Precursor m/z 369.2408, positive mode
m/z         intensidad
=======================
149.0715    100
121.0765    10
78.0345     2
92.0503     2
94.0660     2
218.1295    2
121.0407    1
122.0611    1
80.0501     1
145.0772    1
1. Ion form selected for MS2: [M+H]+
2. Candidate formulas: C18H33N4O2P (-1.6 ppm), C20H28N6O (+2.9 ppm), C15H28F4N6 (+6.4 ppm); 34 CHNOPSFCl formulas within 10 ppm
3. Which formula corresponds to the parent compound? C20H28N6O
4. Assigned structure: Cc1cc(N2CCN(C(=O)c3cccnc3N(C)C)CC2)nc(C(C)C)n1
5. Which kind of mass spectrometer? Bruker timsTOF Pro 2
6. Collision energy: 40 eV
7. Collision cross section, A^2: 198.6
